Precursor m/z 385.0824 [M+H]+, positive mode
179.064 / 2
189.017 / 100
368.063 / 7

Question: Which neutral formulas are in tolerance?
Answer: C16H17ClF4O4 (-0.1 ppm), C17H15F3N2O3S (-1.1 ppm), C10H20F3N2O6PS (+5.1 ppm); 204 CHNOPSFCl formulas within 10 ppm
Question: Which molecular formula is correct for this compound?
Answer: C17H15F3N2O3S
Question: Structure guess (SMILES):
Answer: NC(=O)c1c(NC(=O)c2ccc(OC(F)(F)F)cc2)sc2c1CCCC2
Question: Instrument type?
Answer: Bruker timsTOF Pro 2
Question: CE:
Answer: 40 eV
Question: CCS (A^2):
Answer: 186.1
